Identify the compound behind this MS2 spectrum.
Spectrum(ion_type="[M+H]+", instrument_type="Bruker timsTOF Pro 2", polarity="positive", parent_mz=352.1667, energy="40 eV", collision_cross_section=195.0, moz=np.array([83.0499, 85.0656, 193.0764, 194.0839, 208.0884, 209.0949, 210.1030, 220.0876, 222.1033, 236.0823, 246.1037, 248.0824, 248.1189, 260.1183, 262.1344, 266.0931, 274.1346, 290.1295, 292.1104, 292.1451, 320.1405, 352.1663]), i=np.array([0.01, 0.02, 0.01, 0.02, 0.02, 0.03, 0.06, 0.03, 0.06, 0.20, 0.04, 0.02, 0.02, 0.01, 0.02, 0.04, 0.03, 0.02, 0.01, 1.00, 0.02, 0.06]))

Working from [M+H]+: M = 352.1667 - 1.0073 = 351.1594 Da.
51 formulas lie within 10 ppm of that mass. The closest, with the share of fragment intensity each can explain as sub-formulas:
C18H26NO4P -1.5 ppm, 100%
C19H26ClNO3 -2.0 ppm, 100%
C20H21N3O3 +3.2 ppm, 100%
C12H25N5O5S +5.1 ppm, 99%
Parsimony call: C20H21N3O3 (+3.2 ppm, RDBE 12) beats C18H26NO4P, which covers the fragments equally but needs more heteroatom kinds.
Fragments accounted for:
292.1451 C18H18N3O+, loss of C2H4O2
266.0931 C15H12N3O2+, loss of C5H10O
246.1037 C16H12N3+, loss of C4H10O3
236.0823 C14H10N3O+, loss of C6H12O2
222.1033 C14H12N3+, loss of C6H10O3
220.0876 C14H10N3+, loss of C6H12O3
210.1030 C13H12N3+, loss of C7H10O3
Fragments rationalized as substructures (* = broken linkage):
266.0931 *OC(*)C(=O)Nc1ccc2[nH]c(-c3ccccc3)nc2c1
236.0823 *C(=O)Nc1ccc2[nH]c(-c3ccccc3)nc2c1
210.1030 *Nc1ccc2[nH]c(-c3ccccc3)nc2c1
The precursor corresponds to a C20H21N3O3 species with structure COC(C(=O)Nc1ccc2[nH]c(-c3ccccc3)nc2c1)C1CCOC1.
